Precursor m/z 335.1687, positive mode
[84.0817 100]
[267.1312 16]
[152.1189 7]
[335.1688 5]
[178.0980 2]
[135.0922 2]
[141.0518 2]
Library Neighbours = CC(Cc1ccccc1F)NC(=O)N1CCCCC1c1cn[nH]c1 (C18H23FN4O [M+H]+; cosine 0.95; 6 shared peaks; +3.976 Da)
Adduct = [M+H]+
Formula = C17H20F2N4O
Fragments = 267.1312 C14H17F2N2O+, 84.0817 C5H10N+
Smiles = CC(NC(=O)N1CCCCC1c1cn[nH]c1)c1cccc(F)c1F
Instrument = Bruker timsTOF Pro 2
Collision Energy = 20 eV
Ccs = 175.4
